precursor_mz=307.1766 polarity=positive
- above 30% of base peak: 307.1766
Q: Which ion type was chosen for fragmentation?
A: [M+H]+
Q: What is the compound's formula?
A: C15H22N4O3
Q: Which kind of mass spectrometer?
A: Orbitrap ID-X
Q: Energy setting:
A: NCE 20
